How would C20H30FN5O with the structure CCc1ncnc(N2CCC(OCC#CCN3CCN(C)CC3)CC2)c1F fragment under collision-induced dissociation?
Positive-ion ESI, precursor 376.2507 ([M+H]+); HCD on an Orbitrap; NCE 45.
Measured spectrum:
strong (>30%): 154.077 [C7H9FN3+] 208.125 [C11H15FN3+] 113.107 [C6H13N2+] 70.065 [C4H8N+]
medium (5-30%): 376.250 [C20H31FN5O+] 278.167 [C15H21FN3O+] 58.065 [C3H8N+] 180.093 [C9H11FN3+] 98.084 [C5H10N2+] 97.076 [C5H9N2+] 108.081 [C7H10N+] 224.120 [C11H15FN3O+]
